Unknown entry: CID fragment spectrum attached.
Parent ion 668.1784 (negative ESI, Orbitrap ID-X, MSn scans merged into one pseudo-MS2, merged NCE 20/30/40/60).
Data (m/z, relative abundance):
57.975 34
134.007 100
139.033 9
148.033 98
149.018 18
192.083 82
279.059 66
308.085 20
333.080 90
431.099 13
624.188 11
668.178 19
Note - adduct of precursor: [M-H]-
Composition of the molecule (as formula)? C35H32FN5O4S2
What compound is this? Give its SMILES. CN(C)CC#Cc1ccc(OCCCc2sc(N3CCc4cccc(C(=O)Nc5nc6ccccc6s5)c4C3)nc2C(=O)O)c(F)c1
